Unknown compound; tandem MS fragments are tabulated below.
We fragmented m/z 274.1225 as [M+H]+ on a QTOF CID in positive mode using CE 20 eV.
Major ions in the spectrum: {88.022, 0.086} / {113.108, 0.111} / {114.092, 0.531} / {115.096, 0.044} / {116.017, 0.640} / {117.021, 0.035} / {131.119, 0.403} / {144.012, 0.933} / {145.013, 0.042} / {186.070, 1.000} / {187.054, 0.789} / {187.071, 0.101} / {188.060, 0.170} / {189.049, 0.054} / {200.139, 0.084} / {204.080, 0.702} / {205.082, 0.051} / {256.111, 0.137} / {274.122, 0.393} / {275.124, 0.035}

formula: C11H19N3O3S
smiles: CC(C)C(=O)NCCNC(=O)CN1CSCC1=O
